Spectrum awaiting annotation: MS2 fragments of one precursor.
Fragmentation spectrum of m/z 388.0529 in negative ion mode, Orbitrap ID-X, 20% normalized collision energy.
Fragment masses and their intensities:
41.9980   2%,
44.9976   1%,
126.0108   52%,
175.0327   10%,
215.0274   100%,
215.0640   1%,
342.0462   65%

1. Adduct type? [M+HCOO]-
2. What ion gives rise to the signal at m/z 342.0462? C17H13ClN3OS-
3. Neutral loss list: CH2O2 (formic acid from the adduct) to 342.0462
4. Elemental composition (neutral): C17H14ClN3OS
5. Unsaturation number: 12
6. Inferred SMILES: O=C(NCc1ccnc(-c2cccs2)c1)Nc1ccccc1Cl
